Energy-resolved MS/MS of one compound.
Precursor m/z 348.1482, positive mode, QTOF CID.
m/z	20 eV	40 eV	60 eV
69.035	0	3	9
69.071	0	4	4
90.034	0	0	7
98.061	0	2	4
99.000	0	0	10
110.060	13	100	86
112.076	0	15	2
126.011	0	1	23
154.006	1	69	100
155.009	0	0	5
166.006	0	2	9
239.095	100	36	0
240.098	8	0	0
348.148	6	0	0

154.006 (C7H5ClNO+) becomes the base peak at high energy, while 239.095 (C12H16ClN2O+) holds that role at low energy.
How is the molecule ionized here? [M+H]+. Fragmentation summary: 239.095 C12H16ClN2O+; 154.006 C7H5ClNO+; 126.011 C6H5ClN+; 112.076 C6H10NO+; 110.060 C6H8NO+. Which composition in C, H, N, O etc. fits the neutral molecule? C18H22ClN3O2. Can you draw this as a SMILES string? c1(CNc2ccc(C(=O)N3CCCCC3)c(Cl)c2)nc(C)c(C)o1.
